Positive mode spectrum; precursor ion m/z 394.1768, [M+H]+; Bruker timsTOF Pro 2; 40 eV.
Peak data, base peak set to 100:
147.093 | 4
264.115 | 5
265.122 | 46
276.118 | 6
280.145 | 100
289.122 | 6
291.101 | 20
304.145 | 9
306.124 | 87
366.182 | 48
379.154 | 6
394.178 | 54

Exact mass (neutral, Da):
393.1689
Assign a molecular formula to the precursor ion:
C22H24N3O4+
Fragment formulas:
379.154 C21H21N3O4+, 366.182 C21H24N3O3+, 306.124 C18H16N3O2+, 304.145 C19H18N3O+, 280.145 C17H18N3O+
The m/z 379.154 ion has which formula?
C21H21N3O4+
So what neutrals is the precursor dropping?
CH3 (a methyl radical) to 379.154; CO (carbon monoxide) to 366.182; C4H8O2 (C4H8O2) to 306.124
Neutral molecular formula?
C22H23N3O4
How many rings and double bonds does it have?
13
What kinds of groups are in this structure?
amide, methoxy, benzene ring, pyrazole
Proposed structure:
COc1ccccc1-c1cc(NC(=O)C2COCCO2)n(-c2ccc(C)cc2)n1
